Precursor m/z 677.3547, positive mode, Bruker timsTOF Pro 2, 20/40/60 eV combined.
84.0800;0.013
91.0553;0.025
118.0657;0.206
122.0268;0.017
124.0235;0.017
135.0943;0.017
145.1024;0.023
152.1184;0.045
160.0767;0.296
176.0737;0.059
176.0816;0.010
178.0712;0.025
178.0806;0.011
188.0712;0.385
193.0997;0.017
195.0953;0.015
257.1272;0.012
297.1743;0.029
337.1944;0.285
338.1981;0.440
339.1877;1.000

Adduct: [2M+H]+
Formula: C19H22N4O2
Diagnostic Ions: 91.0553 = benzyl/tropylium
Smiles: CC(=O)N1c2ccccc2CC1C(=O)N1CCCC1c1cnn(C)c1
